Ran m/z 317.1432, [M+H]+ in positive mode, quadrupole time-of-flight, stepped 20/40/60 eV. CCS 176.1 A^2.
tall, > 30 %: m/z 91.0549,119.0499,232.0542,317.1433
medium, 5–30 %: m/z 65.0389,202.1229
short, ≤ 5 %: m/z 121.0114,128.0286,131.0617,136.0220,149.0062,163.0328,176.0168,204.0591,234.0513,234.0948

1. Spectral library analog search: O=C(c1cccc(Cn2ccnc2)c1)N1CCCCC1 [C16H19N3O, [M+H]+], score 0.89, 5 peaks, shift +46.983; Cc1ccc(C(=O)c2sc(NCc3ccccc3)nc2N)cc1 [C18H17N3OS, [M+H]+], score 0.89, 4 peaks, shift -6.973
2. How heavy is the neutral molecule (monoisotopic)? 316.1358
3. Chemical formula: C16H20N4OS
4. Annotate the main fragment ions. 232.0542 C11H10N3OS+; 202.1229 C13H16NO+; 119.0499 C8H7O+; 91.0549 C7H7+; 65.0389 C5H5+
5. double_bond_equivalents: 9
6. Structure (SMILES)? c1(NCc2cccc(C(=O)N3CCCCC3)c2)nc(C)ns1
